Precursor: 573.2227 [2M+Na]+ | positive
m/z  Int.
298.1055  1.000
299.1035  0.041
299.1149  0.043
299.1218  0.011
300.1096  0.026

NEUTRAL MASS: 275.1158
FORMULA: C15H17NO4
FRAGMENTS: 298.1055 C15H17NNaO4+
INSTRUMENT: Bruker timsTOF Pro 2
COLLISION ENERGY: 20/40/60 eV combined
CCS: 238.7
